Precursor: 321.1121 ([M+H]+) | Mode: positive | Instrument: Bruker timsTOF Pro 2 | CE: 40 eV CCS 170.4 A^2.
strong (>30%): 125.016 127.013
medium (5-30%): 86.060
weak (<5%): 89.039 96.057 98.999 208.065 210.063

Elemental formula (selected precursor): C15H18ClN4O2+
Anyone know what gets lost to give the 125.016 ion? C8H12N4O2
Formula: C15H17ClN4O2
Any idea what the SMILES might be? O=C(Nc1ccnn1Cc1ccc(Cl)cc1)C1CNCCO1
